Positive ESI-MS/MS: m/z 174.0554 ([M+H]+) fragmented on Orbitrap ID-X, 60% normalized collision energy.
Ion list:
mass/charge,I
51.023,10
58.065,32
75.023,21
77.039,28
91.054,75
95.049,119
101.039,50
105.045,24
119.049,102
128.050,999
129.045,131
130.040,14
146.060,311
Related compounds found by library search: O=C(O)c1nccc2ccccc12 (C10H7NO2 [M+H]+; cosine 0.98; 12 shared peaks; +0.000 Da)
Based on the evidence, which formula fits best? C10H7NO2
Neutral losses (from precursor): CO (carbon monoxide) to 146.060; CH2O2 (formic acid (or H2O + CO)) to 128.050
What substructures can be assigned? carboxylic acid; benzene ring; pyridine
Structural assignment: n1c(C(=O)O)ccc2ccccc12
Give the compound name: Quinoline-2-carboxylic acid
